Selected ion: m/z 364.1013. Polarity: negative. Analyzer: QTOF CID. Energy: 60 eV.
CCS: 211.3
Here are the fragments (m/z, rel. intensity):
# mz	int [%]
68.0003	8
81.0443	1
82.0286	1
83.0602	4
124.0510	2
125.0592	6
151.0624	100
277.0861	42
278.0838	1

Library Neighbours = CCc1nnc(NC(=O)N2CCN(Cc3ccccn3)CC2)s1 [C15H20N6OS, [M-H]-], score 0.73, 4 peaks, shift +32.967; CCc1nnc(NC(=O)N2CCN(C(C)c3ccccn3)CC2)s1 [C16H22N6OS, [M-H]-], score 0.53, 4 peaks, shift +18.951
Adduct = [M-H]-
Formula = C16H20ClN5OS
Smiles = CCc1nnc(NC(=O)N2CCN(Cc3ccc(Cl)cc3)CC2)s1
